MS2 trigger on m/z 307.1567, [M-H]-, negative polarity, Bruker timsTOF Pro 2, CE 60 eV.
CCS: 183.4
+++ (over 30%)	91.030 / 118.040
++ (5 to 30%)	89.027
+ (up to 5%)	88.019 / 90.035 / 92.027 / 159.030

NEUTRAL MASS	308.1637
PRECURSOR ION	C18H19N4O-
FRAGMENTS	118.040 C6H4N3-
FORMULA	C18H20N4O
GROUPS	amide; benzene ring; pyridine
NAME	N-[2-(4-ethylphenyl)propan-2-yl]-[1,2,4]triazolo[4,3-a]pyridine-6-carboxamide
SMILES	CCc1ccc(C(C)(C)NC(=O)c2ccc3nncn3c2)cc1
